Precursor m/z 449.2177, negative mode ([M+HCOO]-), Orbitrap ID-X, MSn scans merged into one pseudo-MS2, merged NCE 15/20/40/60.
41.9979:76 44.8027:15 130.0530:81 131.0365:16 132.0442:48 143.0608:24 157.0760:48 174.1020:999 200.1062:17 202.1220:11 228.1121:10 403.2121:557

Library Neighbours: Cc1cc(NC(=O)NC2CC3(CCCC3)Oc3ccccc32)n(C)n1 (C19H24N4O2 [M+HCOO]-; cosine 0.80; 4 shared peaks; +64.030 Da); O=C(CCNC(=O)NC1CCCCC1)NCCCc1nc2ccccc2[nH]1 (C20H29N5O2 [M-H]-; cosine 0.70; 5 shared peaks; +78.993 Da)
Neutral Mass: 404.2212
Formula: C24H28N4O2
Fragments: 403.2121 C24H27N4O2-; 174.1020 C10H12N3-; 157.0760 C10H9N2-; 130.0530 C8H6N2-; 41.9979 CNO-
Smiles: N1(C(CC(C)C)C(=O)NCCCc2nc3ccccc3[nH]2)Cc2ccccc2C1=O
Name: N-[3-(1H-benzimidazol-2-yl)propyl]-4-methyl-2-(1-oxo-1,3-dihydro-2H-isoindol-2-yl)pentanamide
